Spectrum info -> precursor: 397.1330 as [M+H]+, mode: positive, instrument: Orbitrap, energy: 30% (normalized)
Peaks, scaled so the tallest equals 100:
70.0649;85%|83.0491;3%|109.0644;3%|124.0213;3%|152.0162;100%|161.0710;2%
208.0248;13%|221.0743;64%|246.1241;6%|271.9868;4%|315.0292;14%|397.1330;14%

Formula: C20H20N4O3S
Connectivity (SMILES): n1ccc(SCC(=O)N2CCCC2c2nc(-c3ccccc3OC)no2)cc1
Identified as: 1-{2-[3-(2-METHOXYPHENYL)-1,2,4-OXADIAZOL-5-YL]PYRROLIDIN-1-YL}-2-(PYRIDIN-4-YLSULFANYL)ETHAN-1-ONE
